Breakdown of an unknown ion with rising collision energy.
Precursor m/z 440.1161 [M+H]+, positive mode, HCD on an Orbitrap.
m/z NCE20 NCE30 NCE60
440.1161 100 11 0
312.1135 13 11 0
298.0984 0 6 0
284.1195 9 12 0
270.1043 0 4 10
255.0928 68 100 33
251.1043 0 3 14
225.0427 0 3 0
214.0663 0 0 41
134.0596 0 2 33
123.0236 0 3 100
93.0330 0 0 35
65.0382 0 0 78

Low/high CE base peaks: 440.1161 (C23H20ClFN3O3+) / 123.0236 (C7H4FO+).
Formula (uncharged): C23H19ClFN3O3
Inferred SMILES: CC(=NNC(=O)COc1ccccc1Cl)c1ccc(NC(=O)c2cccc(F)c2)cc1
